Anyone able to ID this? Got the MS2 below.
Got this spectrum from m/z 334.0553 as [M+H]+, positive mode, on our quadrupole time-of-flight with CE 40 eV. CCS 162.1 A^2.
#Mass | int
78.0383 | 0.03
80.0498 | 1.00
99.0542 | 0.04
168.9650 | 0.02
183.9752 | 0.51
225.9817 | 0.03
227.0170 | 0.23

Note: [M+H]+ assumed; M = 334.0553 - 1.0073 = 333.0480 Da.
Allowing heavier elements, C15H16BrN3O fits at +1.0 ppm (RDBE 9).
Sub-formulas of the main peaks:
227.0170 C9H12BrN2+, loss of C6H5NO
183.9752 C7H7BrN+, loss of C8H10N2O
99.0542 C4H7N2O+, loss of C11H10BrN
80.0498 C5H6N+, loss of C10H11BrN2O
Pieces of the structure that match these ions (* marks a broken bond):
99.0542 *C1C(=O)NCCN1*
80.0498 *Cc1cc[nH]c1
The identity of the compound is O=C1NCCN(Cc2cc[nH]c2)C1c1ccccc1Br, formula C15H16BrN3O.
